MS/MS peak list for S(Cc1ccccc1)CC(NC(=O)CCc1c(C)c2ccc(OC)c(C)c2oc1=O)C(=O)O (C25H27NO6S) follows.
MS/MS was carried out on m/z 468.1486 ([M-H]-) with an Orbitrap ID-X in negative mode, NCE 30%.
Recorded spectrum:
123.027 100 C7H7S-
136.040 3
231.102 27 C14H15O3-
257.081 6 C15H13O4-
